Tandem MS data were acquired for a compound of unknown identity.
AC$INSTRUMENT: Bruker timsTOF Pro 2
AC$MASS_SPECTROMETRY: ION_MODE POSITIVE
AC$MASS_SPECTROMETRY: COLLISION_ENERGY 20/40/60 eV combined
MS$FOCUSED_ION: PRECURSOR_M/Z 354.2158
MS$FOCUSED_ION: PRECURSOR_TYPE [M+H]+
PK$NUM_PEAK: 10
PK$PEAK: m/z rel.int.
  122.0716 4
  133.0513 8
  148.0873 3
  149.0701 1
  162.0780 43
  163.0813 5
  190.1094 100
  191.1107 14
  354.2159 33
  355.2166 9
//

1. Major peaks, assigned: 190.1094 C9H12N5+, 162.0780 C7H8N5+, 133.0513 C6H5N4+, 122.0716 C6H8N3+
2. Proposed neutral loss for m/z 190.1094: C8H12N4
3. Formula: C17H23N9
4. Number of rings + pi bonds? 11
5. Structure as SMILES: Cn1ncc2c(NCCCN3CCN(c4ncccn4)CC3)ncnc21
